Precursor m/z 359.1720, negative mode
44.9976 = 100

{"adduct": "[M+HCOO]-", "formula": "C17H22N4O2", "smiles": "CC(C)(O)c1cn(CC2CC(=O)N(Cc3ccccc3)C2)nn1", "instrument": "Orbitrap ID-X", "collision_energy": "NCE 15%"}
